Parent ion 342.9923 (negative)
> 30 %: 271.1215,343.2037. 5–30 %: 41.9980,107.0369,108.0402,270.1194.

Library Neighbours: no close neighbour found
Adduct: [M+Cl]-
Neutral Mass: 308.0232
Formula: C13H10Cl2N4O
Smiles: o1c(CNn2cnnc2)ccc1-c1cc(Cl)ccc1Cl
Instrument: Orbitrap ID-X
Collision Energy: merged NCE 20/30/60
